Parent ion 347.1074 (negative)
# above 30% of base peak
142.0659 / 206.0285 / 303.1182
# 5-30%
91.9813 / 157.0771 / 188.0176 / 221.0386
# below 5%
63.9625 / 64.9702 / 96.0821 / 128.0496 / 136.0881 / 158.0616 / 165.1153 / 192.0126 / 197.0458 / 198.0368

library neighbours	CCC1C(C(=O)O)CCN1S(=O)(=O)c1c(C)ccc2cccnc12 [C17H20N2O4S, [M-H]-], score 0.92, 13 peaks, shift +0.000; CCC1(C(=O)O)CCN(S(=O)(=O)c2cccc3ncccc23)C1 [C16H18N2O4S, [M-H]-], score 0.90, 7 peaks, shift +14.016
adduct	[M-H]-
neutral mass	348.1144
formula	C17H20N2O4S
fragments	303.1182 C16H19N2O2S-; 206.0285 C10H8NO2S-; 142.0659 C10H8N-
neutral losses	CO2 (carbon dioxide) to 303.1182
smiles	CCC1C(C(=O)O)CCN1S(=O)(=O)c1c(C)ccc2ncccc12
name	2-ethyl-1-[(6-methylquinolin-5-yl)sulfonyl]pyrrolidine-3-carboxylic acid
instrument	Bruker timsTOF Pro 2
collision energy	40 eV
ccs	178.5
